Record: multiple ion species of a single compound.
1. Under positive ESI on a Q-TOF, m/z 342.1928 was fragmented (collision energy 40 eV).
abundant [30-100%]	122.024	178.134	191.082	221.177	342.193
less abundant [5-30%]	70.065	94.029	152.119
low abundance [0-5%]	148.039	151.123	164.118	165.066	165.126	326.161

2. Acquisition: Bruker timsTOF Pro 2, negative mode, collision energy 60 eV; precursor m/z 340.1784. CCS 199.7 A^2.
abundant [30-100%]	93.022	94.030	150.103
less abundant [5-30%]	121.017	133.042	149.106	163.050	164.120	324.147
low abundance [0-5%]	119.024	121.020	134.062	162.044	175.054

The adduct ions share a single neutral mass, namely 341.1855 from 342.1928 as [M+H]+, 341.1857 from 340.1784 as [M-H]-.
Which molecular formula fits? C18H23N5O2. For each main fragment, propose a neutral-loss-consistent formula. from the [M-H]- precursor, 324.147 C17H18N5O2-, 164.120 C9H14N3-, 163.050 C8H7N2O2-, 150.103 C8H12N3-, 94.030 C5H4NO-. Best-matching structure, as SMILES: Cc1cc(N2CCN(C(=O)c3ccc(O)nc3)CC2)nc(C(C)C)n1.
